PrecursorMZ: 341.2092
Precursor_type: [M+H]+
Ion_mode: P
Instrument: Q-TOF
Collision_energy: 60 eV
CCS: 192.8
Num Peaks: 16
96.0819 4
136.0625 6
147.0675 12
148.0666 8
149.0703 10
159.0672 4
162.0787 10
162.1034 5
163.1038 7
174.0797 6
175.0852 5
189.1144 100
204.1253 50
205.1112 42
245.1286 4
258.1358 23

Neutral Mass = 340.2012
Fragments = 258.1358 C13H16N5O+, 204.1253 C10H14N5+, 189.1144 C10H13N4+
Formula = C18H24N6O
Smiles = c1(-c2cnc(C3CCCC3)nc2N)noc(C2CC23CCNCC3)n1
